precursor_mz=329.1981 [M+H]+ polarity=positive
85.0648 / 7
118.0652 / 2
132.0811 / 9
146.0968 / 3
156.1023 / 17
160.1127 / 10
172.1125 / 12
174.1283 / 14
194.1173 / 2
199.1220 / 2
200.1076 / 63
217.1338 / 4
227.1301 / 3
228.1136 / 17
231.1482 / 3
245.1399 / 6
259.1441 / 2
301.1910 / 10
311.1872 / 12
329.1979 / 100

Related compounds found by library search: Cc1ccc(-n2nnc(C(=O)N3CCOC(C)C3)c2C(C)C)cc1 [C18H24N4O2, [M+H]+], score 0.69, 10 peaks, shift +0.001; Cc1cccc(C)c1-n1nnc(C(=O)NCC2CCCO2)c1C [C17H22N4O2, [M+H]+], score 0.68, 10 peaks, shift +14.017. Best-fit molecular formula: C18H24N4O2. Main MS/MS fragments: 311.1872 C18H23N4O+; 245.1399 C13H17N4O+; 228.1136 C13H14N3O+; 227.1301 C13H15N4+; 85.0648 C5H9O+. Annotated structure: Cc1ccc(-n2nnc(C(=O)NCC3CCCO3)c2C(C)C)cc1. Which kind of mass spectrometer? Bruker timsTOF Pro 2. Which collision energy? 20 eV. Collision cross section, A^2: 185.2.
